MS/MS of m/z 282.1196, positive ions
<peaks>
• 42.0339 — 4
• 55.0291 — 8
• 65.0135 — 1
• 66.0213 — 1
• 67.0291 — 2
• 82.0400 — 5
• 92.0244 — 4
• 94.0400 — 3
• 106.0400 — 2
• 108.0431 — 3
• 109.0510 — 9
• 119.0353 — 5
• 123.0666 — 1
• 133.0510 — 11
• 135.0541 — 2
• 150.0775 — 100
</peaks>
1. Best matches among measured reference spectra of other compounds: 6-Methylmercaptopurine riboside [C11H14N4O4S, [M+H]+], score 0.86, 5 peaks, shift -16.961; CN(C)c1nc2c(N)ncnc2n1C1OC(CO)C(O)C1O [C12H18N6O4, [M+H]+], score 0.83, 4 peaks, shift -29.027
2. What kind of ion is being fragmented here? [M+H]+
3. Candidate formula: C11H15N5O4
4. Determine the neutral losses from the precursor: C5H8O4 (an anhydropentose) to 150.0775
5. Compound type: Nucleosides, nucleotides, and analogues / Purine nucleosides
6. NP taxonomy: Carbohydrates > Nucleosides > Purine nucleos(t)ides
7. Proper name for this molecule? 1-Methyladenosine
8. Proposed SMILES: Cn1cnc2c(ncn2C2OC(CO)C(O)C2O)c1=N
9. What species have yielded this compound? Phaseolus vulgaris, Homo sapiens
10. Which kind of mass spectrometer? Orbitrap ID-X, MSn scans merged into one pseudo-MS2
11. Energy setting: merged NCE 20/30/40/60
